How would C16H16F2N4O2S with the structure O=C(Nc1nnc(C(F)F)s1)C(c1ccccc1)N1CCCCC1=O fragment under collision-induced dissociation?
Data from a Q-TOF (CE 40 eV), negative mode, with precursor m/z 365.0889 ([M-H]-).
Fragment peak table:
m/e, Abundance
81.0349, 0.03
83.0510, 0.11
129.9878, 0.04
149.9943, 0.59
186.0555, 0.05
188.1068, 0.02
214.0864, 0.02
256.1098, 1.00
365.0889, 0.09
Ion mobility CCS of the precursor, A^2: 184.8
